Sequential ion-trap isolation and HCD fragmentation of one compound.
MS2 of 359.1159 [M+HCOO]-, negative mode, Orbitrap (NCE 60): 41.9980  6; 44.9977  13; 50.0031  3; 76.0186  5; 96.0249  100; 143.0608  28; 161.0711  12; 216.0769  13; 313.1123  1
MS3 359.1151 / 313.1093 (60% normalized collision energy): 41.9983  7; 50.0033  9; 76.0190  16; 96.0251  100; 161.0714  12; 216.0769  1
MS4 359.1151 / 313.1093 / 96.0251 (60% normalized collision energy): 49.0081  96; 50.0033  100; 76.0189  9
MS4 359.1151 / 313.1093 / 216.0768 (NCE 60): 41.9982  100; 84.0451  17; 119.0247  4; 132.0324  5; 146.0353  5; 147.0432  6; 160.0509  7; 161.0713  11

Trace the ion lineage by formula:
C17H16FN4O4-, minus CH2O2 gives C16H14FN4O2-, minus C11H11N3O2 gives C5H3FN-
C17H16FN4O4-, minus CH2O2 gives C16H14FN4O2-, minus C5H4FN gives C11H10N3O2-
- Suggest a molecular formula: C16H15FN4O2
- What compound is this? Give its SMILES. O=C(NCc1cncc(N2CCCC2=O)c1)c1cncc(F)c1
- Compound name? 5-fluoro-N-{[5-(2-oxopyrrolidin-1-yl)pyridin-3-yl]methyl}pyridine-3-carboxamide
